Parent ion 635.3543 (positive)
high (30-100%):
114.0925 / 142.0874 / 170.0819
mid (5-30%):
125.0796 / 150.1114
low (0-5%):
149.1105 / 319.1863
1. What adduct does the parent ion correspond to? [2M+H]+
2. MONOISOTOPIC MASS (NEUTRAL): 317.1739
3. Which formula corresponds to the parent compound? C17H23N3O3
4. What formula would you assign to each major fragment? 170.0819 C8H12NO3+; 142.0874 C7H12NO2+; 114.0925 C6H12NO+
5. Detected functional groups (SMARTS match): amide, lactam, alcohol, pyridine
6. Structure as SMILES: O=C1C(O)CCCCN1CC(=O)N(Cc1ccncc1)C1CC1
7. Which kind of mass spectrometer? Bruker timsTOF Pro 2
8. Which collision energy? 60 eV
9. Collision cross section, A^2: 241.5
